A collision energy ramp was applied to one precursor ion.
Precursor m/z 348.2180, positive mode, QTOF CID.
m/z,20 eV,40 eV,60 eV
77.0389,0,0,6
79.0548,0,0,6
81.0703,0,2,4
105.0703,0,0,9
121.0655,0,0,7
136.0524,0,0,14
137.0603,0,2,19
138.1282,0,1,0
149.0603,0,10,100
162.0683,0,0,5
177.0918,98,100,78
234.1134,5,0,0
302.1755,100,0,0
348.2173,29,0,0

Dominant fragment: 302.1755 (C18H24NO3+) at low energy, 149.0603 (C9H9O2+) at high energy.
{"adduct": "[M+H]+", "fragments": "302.1755 C18H24NO3+, 177.0918 C11H13O2+, 149.0603 C9H9O2+, 137.0603 C8H9O2+, 136.0524 C8H8O2+", "formula": "C20H29NO4", "smiles": "O1CCOc2ccc(C(C)(C)C(=O)NCCC3CC(OCC)C3)cc21"}
